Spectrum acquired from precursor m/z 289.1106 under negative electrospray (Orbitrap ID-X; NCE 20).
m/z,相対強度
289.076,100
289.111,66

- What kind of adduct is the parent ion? [M-H]-
- Monoisotopic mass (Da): 290.1179
- Formula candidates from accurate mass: C14H15FN4O2 (-0.1 ppm), C10H20F2O7 (+0.6 ppm), C15H19N2O2P (-1.9 ppm), C9H16ClFN8 (+2.9 ppm), C11H16F2N4O3 (-4.0 ppm); 15 CHNOPSFCl formulas within 5 ppm
- Which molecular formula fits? C14H15FN4O2
